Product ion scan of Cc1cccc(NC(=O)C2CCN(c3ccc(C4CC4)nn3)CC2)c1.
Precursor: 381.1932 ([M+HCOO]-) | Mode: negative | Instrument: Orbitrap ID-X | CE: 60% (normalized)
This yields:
44.998 78
106.066 100
134.072 56
228.113 3
